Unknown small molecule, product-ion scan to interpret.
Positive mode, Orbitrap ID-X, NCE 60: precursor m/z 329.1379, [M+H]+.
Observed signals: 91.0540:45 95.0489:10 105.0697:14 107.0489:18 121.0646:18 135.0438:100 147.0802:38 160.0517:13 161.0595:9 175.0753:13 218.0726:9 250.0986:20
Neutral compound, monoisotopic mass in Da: 328.1311. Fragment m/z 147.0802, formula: C10H11O+. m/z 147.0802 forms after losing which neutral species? C9H10O4. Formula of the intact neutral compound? C19H20O5. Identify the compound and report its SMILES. COc1ccccc1C(=O)C(CCC(=O)O)c1ccccc1OC.
